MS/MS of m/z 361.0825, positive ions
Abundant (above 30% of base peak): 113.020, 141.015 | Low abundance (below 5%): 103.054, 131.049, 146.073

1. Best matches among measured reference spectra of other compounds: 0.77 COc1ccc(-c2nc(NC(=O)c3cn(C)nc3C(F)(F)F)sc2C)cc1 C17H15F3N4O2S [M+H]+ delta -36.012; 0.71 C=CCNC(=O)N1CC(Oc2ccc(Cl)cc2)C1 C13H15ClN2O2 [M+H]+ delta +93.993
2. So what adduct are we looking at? [M+H]+
3. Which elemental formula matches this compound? C18H14F2N2O2S
4. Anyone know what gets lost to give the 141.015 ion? C11H12N2OS
5. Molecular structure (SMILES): O(C)c1ccc(-c2nc(NC(=O)c3ccc(F)cc3F)sc2C)cc1
6. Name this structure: 2,4-difluoro-N-[4-(4-methoxyphenyl)-5-methyl-1,3-thiazol-2-yl]benzamide
7. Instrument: Bruker timsTOF Pro 2
8. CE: 60 eV
9. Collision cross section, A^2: 183.6
